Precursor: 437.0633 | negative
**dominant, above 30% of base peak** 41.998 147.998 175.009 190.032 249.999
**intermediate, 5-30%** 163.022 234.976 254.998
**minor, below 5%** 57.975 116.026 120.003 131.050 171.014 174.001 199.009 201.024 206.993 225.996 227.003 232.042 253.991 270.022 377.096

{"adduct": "[M-H]-", "neutral_mass": "438.0708", "formula": "C22H18N2O4S2", "diagnostic_ions": "41.998 = cyanate", "smiles": "COc1ccc(C2c3sc(=O)[nH]c3SC3C(=O)N(c4ccc(C)cc4)C(=O)C32)cc1", "instrument": "Orbitrap ID-X, MSn scans merged into one pseudo-MS2", "collision_energy": "merged NCE 20/30/40/60"}
